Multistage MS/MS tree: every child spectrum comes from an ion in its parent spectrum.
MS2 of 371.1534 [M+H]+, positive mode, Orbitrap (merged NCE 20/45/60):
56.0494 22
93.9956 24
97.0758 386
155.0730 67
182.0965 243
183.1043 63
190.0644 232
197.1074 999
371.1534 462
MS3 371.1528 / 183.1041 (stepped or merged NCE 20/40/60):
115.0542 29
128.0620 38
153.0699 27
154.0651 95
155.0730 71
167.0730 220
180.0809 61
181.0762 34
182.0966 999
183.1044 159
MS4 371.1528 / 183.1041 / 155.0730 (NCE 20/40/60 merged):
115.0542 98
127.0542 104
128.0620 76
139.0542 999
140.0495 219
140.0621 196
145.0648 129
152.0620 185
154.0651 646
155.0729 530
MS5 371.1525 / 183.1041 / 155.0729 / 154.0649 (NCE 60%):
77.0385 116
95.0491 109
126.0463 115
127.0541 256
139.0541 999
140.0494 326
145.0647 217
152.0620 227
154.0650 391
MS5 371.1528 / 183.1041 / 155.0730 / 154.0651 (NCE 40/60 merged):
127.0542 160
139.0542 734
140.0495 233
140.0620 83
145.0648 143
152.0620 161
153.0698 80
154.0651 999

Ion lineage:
C19H23N4O2S+, minus C6H10N3O2S gives C13H13N+, minus C2H4 gives C11H9N+, minus H gives C11H8N+
C19H23N4O2S+, minus C6H10N3O2S gives C13H13N+, minus C2H4 gives C11H9N+, minus H gives C11H8N+
What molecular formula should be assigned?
C19H22N4O2S
What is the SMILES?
c1c(-c2ccncc2)cccc1C(C)N(C)S(=O)(=O)c1c(C)cnn1C
